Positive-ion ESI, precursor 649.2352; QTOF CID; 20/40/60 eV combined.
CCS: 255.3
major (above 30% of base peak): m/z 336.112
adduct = [2M+Na]+
formula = C17H16FN3O2
precursor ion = C34H32F2N6NaO4+
fragments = 336.112 C17H16FN3NaO2+
